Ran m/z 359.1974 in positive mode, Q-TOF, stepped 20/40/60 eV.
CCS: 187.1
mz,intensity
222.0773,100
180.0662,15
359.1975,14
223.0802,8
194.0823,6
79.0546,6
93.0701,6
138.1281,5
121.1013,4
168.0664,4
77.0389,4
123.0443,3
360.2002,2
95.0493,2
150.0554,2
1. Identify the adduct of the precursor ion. [M+H]+
2. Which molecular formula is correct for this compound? C20H26N2O4
3. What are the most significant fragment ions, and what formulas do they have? 222.0773 C11H12NO4+, 194.0823 C10H12NO3+, 180.0662 C9H10NO3+, 93.0701 C7H9+, 79.0546 C6H7+
4. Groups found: amide; imide
5. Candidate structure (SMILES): O=C1C2C3CCC(O3)C2C(=O)N1CCC(=O)N1CC(C2CC2)C1C1CC1
